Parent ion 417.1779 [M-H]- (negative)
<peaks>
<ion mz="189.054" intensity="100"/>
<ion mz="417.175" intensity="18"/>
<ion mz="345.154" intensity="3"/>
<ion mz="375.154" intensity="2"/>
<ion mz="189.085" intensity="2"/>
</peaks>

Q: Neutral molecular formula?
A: C20H26N4O6
Q: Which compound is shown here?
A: EiM08-08824
Q: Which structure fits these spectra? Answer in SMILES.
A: OC(=O)C(CCCN=C(N)N)NC(=O)C(C)Oc1ccc2c(CC)cc(=O)oc2c1
Q: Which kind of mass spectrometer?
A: Orbitrap ID-X
Q: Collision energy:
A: 20% (normalized)
